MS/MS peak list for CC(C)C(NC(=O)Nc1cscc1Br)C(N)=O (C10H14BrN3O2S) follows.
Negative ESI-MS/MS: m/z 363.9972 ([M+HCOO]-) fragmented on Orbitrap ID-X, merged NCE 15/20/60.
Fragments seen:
**MINOR [0-5%]** 44.9978
**INTERMEDIATE [5-30%]** 41.9981, 78.9185, 98.0118
**DOMINANT [30-100%]** 141.0664, 317.9918
